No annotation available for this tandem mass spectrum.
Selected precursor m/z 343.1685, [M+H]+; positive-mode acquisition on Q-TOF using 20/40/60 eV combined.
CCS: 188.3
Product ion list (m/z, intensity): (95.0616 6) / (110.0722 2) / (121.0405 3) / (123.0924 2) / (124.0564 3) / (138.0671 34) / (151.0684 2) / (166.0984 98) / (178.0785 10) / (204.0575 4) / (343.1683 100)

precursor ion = C17H20FN6O+
formula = C17H19FN6O
groups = urea, benzene ring, pyrazole, aryl fluoride
name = 3-(1-ethyl-3,5-dimethyl-1H-pyrazol-4-yl)-1-[1-(2-fluorophenyl)-1H-pyrazol-4-yl]urea
smiles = CCn1nc(C)c(NC(=O)Nc2cnn(-c3ccccc3F)c2)c1C
